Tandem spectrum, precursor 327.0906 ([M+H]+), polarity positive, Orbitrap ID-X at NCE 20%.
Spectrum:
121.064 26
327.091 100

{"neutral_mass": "326.0837", "candidate_formulas": "C16H14N4O2S (-1.3 ppm), C11H15ClN8S (+1.3 ppm), C10H17Cl2FN6O (+2.5 ppm), C9H11FN10OS (+3.4 ppm); 40 CHNOPSFCl formulas within 5 ppm", "formula": "C16H14N4O2S", "fragments": "121.064 C8H9O+", "rdbe": "12", "smiles": "C(c1ccc(OC)cc1)c1nn2c(-c3ccoc3C)nnc2s1"}
